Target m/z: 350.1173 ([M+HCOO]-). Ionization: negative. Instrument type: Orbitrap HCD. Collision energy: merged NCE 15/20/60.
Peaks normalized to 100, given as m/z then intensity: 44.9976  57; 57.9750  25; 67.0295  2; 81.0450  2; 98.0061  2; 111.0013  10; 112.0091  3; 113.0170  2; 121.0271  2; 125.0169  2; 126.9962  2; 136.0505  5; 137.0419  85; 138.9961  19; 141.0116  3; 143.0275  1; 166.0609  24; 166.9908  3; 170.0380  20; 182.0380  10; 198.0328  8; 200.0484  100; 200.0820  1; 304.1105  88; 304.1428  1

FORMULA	C15H19N3O2S
SMILES	CNC(=O)Cn1c(CO)cnc1SCc1ccccc1C
